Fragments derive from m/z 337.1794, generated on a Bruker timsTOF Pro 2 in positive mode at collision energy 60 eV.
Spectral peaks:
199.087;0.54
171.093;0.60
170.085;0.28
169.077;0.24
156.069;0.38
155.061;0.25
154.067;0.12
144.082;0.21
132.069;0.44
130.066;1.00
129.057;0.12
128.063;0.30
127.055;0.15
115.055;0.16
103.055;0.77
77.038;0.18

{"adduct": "[M+H]+", "formula": "C18H20N6O", "name": "3-[(2R)-1-[4-(3,5-dimethyl-1H-pyrazol-1-yl)benzoyl]pyrrolidin-2-yl]-1H-1,2,4-triazole", "smiles": "Cc1cc(C)n(-c2ccc(C(=O)N3CCCC3c3nc[nH]n3)cc2)n1"}
